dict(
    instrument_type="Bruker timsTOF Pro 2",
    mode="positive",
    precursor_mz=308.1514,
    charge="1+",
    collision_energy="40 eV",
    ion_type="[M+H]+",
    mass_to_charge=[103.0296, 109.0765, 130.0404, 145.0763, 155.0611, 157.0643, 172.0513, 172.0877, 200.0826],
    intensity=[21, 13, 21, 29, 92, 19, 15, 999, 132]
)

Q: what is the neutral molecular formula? C17H17N5O. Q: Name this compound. (2S)-1-(3-cyanopyridin-2-yl)-N-(6-methylpyridin-2-yl)pyrrolidine-2-carboxamide. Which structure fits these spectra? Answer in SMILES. Cc1cccc(NC(=O)C2CCCN2c2ncccc2C#N)n1.
